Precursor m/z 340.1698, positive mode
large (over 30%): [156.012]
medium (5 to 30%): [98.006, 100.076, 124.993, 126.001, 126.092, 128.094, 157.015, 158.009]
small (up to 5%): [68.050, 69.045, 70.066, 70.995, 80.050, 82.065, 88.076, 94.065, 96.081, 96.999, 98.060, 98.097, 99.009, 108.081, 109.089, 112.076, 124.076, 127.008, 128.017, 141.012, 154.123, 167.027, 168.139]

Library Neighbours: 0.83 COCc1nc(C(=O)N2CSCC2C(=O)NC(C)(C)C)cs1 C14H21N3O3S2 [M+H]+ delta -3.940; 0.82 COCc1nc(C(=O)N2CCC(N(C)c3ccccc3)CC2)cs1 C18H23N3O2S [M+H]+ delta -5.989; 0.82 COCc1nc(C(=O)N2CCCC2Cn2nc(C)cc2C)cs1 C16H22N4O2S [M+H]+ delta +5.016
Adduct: [M+H]+
Formula: C16H25N3O3S
Fragments: 156.012 C6H6NO2S+; 128.094 C6H12N2O+; 126.092 C7H12NO+; 126.001 C5H4NOS+; 124.993 C5H3NOS+; 100.076 C5H10NO+; 98.006 C4H4NS+; 96.999 C4H3NS+
Smiles: CCC1CN(C(=O)c2csc(COC)n2)CC1N1CCOCC1
Instrument: Bruker timsTOF Pro 2
Collision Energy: 60 eV
Ccs: 175.4
